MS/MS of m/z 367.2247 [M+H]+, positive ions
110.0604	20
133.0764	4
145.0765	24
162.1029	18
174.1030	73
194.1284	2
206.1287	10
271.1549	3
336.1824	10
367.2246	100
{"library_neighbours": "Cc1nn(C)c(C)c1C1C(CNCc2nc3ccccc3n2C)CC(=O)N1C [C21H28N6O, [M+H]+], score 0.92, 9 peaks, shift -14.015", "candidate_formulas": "C17H27FN6O2 (-1.4 ppm), C20H26N6O (+1.7 ppm), C19H39ClS2 (-2.0 ppm), C19H31ClN4O (-3.3 ppm), C17H32F2N2O2S (+5.9 ppm); 37 CHNOPSFCl formulas within 10 ppm", "formula": "C20H26N6O", "fragments": "336.1824 C19H22N5O+; 271.1549 C15H19N4O+; 206.1287 C11H16N3O+; 174.1030 C10H12N3+; 162.1029 C9H12N3+; 145.0765 C9H9N2+; 133.0764 C8H9N2+; 110.0604 C6H8NO+", "smiles": "c1(C)c(C2C(CNCc3nc4ccccc4n3C)CC(=O)N2C)cnn1C", "instrument": "Bruker timsTOF Pro 2", "collision_energy": "20 eV", "ccs": "192.8"}
